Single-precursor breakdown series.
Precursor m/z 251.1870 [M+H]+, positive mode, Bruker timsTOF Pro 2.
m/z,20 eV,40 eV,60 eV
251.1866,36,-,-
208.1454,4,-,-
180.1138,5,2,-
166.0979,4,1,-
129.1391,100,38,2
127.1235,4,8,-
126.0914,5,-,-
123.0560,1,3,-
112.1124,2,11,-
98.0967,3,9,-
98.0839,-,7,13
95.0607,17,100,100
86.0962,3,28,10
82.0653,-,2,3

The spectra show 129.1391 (C7H17N2+) as the strongest signal at low energy, with 95.0607 (C5H7N2+) taking its place at high energy.
Write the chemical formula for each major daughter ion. 129.1391 C7H17N2+; 112.1124 C7H14N+; 98.0839 C5H10N2+; 95.0607 C5H7N2+; 86.0962 C5H12N+. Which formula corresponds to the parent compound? C13H22N4O. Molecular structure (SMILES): CCC1CN(C)CCN1C(=O)Cc1cnn(C)c1. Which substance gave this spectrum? 1-(2-ethyl-4-methylpiperazin-1-yl)-2-(1-methyl-1H-pyrazol-4-yl)ethan-1-one.
